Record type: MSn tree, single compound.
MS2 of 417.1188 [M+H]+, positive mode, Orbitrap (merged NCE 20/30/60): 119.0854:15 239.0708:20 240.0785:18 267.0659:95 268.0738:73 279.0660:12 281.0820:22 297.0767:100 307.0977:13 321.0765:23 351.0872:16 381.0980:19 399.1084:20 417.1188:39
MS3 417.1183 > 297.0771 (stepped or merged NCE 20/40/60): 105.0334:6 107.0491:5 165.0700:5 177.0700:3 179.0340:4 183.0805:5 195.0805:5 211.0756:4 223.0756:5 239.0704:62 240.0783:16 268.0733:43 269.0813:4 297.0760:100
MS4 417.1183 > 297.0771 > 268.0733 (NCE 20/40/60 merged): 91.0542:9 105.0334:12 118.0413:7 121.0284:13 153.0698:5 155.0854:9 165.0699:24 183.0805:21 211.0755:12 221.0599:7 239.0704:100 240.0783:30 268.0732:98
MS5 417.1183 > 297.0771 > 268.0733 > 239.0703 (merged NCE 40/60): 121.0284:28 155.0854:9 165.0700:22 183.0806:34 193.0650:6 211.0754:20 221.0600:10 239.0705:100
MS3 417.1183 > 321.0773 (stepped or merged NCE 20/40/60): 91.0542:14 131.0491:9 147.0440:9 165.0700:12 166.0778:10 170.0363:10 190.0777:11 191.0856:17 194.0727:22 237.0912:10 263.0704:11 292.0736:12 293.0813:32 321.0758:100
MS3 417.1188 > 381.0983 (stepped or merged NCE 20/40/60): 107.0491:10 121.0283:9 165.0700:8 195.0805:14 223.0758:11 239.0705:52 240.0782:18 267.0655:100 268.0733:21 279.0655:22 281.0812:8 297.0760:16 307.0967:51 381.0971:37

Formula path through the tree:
C21H21O9+ -(C4H8O4)-> C17H13O5+ -(CHO)-> C16H12O4+ -(CHO)-> C15H11O3+
C21H21O9+ -(C2H8O4)-> C19H13O5+
C21H21O9+ -(H4O2)-> C21H17O7+
- Formula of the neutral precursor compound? C21H20O9
- Assign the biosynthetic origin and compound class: Shikimates and Phenylpropanoids / Isoflavonoids / Isoflavones
- In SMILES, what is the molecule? O=c1c(-c2ccc(O)cc2)coc2c(C3OC(CO)C(O)C(O)C3O)c(O)ccc12
- Which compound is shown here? Puerarin
